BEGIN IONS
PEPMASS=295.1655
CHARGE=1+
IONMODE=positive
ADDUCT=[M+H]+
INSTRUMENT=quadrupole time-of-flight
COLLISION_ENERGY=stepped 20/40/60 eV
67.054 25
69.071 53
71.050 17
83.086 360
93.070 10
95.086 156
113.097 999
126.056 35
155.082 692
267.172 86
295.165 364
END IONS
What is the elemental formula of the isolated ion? C15H23N2O4+. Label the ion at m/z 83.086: C6H11+. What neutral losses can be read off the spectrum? CO (carbon monoxide) to 267.172. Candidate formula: C15H22N2O4. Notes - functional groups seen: amide; alcohol. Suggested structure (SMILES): CC(C)C1CCOC1C(=O)N1CC(c2cc(CO)on2)C1.
